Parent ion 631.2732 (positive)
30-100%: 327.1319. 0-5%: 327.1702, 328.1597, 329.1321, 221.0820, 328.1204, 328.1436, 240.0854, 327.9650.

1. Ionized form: [2M+Na]+
2. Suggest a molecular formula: C16H20N2O4
3. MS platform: Bruker timsTOF Pro 2
4. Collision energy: 60 eV
5. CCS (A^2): 236.5
